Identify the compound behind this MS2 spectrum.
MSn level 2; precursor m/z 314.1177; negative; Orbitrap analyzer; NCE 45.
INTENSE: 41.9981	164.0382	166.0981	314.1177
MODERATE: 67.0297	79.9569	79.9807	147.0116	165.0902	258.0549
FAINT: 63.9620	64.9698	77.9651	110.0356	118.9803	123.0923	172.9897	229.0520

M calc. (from [M-H]-): 314.1177 + 1.0073 = 315.1250 Da
Neutral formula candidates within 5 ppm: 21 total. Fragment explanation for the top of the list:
C13H21N3O4S -1.0 ppm, 100%
C11H15F2N7O2 -1.8 ppm, 88%
C14H14FN7O +1.9 ppm, 82%
C12H19FN5O2P -3.4 ppm, 89%
C13H19ClFN5O -3.9 ppm, 81%
Peak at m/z 79.9569: consistent with O3S- from C13H21N3O4S, impossible for C12H19FN5O2P.
Going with C13H21N3O4S here - most fragments fit it, -1.0 ppm off, RDBE 5.
With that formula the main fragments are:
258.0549 C9H12N3O4S-, loss of butene (C4H8)
166.0981 C8H12N3O-, loss of C5H8O3S
165.0902 C8H11N3O-, loss of C5H9O3S
164.0382 C5H10NO3S-, loss of C8H10N2O
147.0116 C5H7O3S-, loss of C8H13N3O
79.9807 H2NO2S-, loss of C13H18N2O2
79.9569 O3S-, loss of C13H20N3O
67.0297 C3H3N2-, loss of C10H17NO4S
41.9981 CNO-, loss of C12H20N2O3S; cyanate
Substructures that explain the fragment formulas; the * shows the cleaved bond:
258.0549 *n1cc(C(=O)NS(=O)(=O)C2CCCOC2)cn1
166.0981 *NC(=O)c1cnn(C(C)(C)C)c1
165.0902 *NC(=O)c1cnn(C(C)(C)C)c1
164.0382 *NS(=O)(=O)C1CCCOC1
Identification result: 1-tert-butyl-N-(oxane-3-sulfonyl)-1H-pyrazole-4-carboxamide (C13H21N3O4S) with SMILES CC(C)(C)n1cc(C(=O)NS(=O)(=O)C2CCCOC2)cn1.
